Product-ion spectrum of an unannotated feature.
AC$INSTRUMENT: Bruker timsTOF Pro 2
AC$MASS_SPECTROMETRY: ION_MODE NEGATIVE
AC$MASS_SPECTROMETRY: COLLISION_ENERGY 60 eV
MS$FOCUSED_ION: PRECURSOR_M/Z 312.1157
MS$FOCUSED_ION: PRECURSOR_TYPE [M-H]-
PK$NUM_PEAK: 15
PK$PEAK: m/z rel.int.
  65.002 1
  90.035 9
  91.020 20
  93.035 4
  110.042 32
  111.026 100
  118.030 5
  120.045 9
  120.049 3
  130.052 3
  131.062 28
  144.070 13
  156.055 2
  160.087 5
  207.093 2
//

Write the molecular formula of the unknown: C17H16FN3O2
functional_groups: amide; benzene ring; imidazole; aryl fluoride
Structure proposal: Cc1ccc2[nH]c(CNC(=O)COc3ccccc3F)nc2c1
